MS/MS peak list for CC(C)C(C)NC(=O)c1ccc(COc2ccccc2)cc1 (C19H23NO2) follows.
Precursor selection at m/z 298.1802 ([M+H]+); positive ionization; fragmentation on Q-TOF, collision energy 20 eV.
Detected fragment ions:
134.061:52, 204.139:14, 205.147:20, 228.103:97, 298.181:100
